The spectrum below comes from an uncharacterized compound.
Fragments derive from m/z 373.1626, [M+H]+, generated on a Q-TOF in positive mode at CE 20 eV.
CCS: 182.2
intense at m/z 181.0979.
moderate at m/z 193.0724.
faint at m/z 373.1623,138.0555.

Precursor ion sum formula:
C17H21N6O4+
Product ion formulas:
193.0724 C8H9N4O2+; 181.0979 C9H13N2O2+; 138.0555 C7H8NO2+
Identify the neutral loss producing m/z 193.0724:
C9H12N2O2
Neutral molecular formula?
C17H20N6O4
From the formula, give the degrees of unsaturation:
11
Connectivity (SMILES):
Cn1c(=O)c2[nH]c(CN3CCN(C(=O)c4ccco4)CC3)nc2n(C)c1=O
